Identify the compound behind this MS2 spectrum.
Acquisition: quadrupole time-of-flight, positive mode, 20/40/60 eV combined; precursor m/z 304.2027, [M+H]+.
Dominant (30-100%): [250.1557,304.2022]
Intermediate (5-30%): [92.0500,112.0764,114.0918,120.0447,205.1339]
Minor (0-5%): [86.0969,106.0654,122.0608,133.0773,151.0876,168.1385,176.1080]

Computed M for [M+H]+: 304.2027 - 1.0073 = 303.1954
10 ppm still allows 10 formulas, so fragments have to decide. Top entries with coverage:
C17H25N3O2 +2.5 ppm, 100%
C15H30NO3P -3.0 ppm, 52%
C12H26ClN7 +5.3 ppm, 64%
C10H22FN9O +7.5 ppm, 76%
Taking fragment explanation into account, C17H25N3O2 ranks highest (+2.5 ppm; RDBE 7).
Going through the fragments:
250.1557 C13H20N3O2+, loss of C4H6
120.0447 C7H6NO+, loss of C10H20N2O
114.0918 C6H12NO+, loss of C11H14N2O
112.0764 C6H10NO+, loss of C11H16N2O
92.0500 C6H6N+, loss of C11H20N2O2
Each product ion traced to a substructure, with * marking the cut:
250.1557 *N(CC1CN(C)CCO1)C(=O)c1ccc(C)nc1
120.0447 *C(=O)c1ccc(C)nc1
114.0918 *CC1CN(C)CCO1
112.0764 *CC1CN(C)CCO1
The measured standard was N-(cyclopropylmethyl)-6-methyl-N-[(4-methylmorpholin-2-yl)methyl]pyridine-3-carboxamide (C17H25N3O2), SMILES Cc1ccc(C(=O)N(CC2CC2)CC2CN(C)CCO2)cn1.
